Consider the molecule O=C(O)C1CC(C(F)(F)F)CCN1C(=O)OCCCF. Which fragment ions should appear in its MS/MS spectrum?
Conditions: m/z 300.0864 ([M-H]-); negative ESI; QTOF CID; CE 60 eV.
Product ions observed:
strong (>30%): 102.017 82.010 [C4HFN-] 68.996 [CF3-]
medium (5-30%): 110.042 [C6H5FN-] 92.050 [C6H6N-]
weak (<5%): 176.052 [C10H7FNO-] 150.055 [C8H8NO2-] 143.017 130.048 [C6H6F2N-] 90.036 [C3H5FNO-] 80.049 [C5H6N-]
